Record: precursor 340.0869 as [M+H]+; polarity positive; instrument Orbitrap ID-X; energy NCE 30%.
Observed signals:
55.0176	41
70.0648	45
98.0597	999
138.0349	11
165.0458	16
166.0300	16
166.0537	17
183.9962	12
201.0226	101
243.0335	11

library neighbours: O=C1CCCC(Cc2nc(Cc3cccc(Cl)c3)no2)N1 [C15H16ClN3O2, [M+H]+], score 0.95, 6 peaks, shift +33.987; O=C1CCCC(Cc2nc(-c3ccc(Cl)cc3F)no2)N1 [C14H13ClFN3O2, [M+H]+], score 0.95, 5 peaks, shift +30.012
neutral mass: 339.0786
candidate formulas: C17H19Cl2NO2 (+1.0 ppm), C10H19Cl2N7S (-1.0 ppm), C14H7F2N9 (+1.1 ppm), C11H8F3N9O (-2.3 ppm), C15H15ClFN3O3 (+3.0 ppm); 43 CHNOPSFCl formulas within 5 ppm
formula: C15H15ClFN3O3
fragments: 201.0226 C8H7ClFN2O+; 98.0597 C5H8NO+; 70.0648 C4H8N+
smiles: O(Cc1noc(CC2CCCC(=O)N2)n1)c1ccc(Cl)c(F)c1
